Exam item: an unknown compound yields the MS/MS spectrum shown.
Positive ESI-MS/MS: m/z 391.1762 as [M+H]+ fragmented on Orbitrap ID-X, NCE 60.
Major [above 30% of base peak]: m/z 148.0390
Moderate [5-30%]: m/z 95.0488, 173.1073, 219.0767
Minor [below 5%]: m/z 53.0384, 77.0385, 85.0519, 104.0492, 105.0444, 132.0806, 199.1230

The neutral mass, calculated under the [M+H]+ assumption, is 391.1762 - 1.0073 = 390.1689 Da.
Accurate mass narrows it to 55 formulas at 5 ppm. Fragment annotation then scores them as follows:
C12H20F2N10O3 +0.3 ppm, 100%
C22H22N4O3 -0.7 ppm, 100%
C19H23FN4O4 -3.6 ppm, 100%
Coverage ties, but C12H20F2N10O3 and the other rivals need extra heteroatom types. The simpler C22H22N4O3 is right (-0.7 ppm; RDBE 14).
Subformula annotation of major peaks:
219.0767 C11H11N2O3+, loss of C11H12N2
173.1073 C11H13N2+, loss of C11H10N2O3
148.0390 C8H6NO2+, loss of C14H17N3O
105.0444 C6H5N2+, loss of C16H18N2O3
104.0492 C7H6N+, loss of C15H17N3O3
Likely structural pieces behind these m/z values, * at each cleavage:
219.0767 *CCNC(=O)Cn1c(=O)oc2ccccc21
173.1073 *n1nc(C)c(-c2ccccc2)c1C
148.0390 *Cn1c(=O)oc2ccccc21
105.0444 *Cn1nc(C)c(*)c1C
The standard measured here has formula C22H22N4O3 and structure Cc1nn(CCNC(=O)Cn2c(=O)oc3ccccc32)c(C)c1-c1ccccc1.
